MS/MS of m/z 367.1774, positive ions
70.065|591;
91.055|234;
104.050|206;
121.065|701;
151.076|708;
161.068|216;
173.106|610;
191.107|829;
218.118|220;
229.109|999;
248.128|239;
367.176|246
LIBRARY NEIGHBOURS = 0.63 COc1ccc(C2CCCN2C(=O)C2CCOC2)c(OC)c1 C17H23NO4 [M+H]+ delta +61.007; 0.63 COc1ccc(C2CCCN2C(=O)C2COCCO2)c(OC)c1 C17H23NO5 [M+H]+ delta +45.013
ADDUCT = [M+H]+
CANDIDATE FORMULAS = C14H28Cl2N6O (-0.1 ppm), C20H22N4O3 (+2.5 ppm), C10H20F2N10O3 (+3.6 ppm), C14H24F2N4O5 (-3.7 ppm); 64 CHNOPSFCl formulas within 10 ppm
FORMULA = C20H22N4O3
DIAGNOSTIC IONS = 91.055 = benzyl/tropylium, 70.065 = pyrrolinium (proline/pyrrolidine immonium)
RDBE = 12
SMILES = C1CC(c2ccc(OC)cc2OC)N(C(=O)Cn2nnc3ccccc32)C1
INSTRUMENT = Bruker timsTOF Pro 2
COLLISION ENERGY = 20/40/60 eV combined
CCS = 189.6
